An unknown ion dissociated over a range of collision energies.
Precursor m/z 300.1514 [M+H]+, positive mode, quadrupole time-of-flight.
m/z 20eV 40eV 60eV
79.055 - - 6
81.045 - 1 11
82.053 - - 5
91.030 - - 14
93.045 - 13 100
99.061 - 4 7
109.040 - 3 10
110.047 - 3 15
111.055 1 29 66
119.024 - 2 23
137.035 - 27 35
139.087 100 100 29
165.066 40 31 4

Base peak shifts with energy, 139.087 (C7H11N2O+) first, then 93.045 (C5H5N2+) at the top of the ramp.
Major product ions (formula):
165.066 C8H9N2O2+; 139.087 C7H11N2O+; 137.035 C6H5N2O2+; 119.024 C6H3N2O+; 111.055 C5H7N2O+; 110.047 C5H6N2O+; 93.045 C5H5N2+; 91.030 C5H3N2+
Neutral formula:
C14H19F2N3O2
Structural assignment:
CCn1cccc(NC(=O)NC2CCCC(F)(F)C2)c1=O
